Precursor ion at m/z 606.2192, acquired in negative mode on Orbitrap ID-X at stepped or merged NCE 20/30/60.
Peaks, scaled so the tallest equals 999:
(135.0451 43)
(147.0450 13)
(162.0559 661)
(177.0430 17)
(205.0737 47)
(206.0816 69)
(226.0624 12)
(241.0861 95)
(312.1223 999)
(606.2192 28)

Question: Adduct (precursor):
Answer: [M-H]-
Question: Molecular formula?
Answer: C29H37NO13
Question: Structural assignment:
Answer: CC(=O)N1CCc2ccc(O)c(OC3OC(COC4OCC(O)(CO)C4O)C(O)C(O)C3O)c2C1Cc1ccc(O)cc1
